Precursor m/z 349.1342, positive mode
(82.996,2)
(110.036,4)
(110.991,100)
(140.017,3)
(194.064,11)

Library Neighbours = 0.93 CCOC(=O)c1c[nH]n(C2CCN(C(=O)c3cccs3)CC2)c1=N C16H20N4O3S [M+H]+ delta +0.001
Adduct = [M+H]+
Candidate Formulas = C14H27Cl2FO4 (-0.3 ppm), C16H20N4O3S (+3.8 ppm), C10H20ClF3N6O2 (-5.5 ppm); 85 CHNOPSFCl formulas within 10 ppm
Formula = C16H20N4O3S
Fragments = 194.064 C10H12NOS+, 110.991 C5H3OS+, 110.036 C4H4N3O+
Smiles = CCOC(=O)c1c[nH]n(C2CCN(C(=O)c3ccsc3)CC2)c1=N
Instrument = Bruker timsTOF Pro 2
Collision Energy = 40 eV
Ccs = 181.9
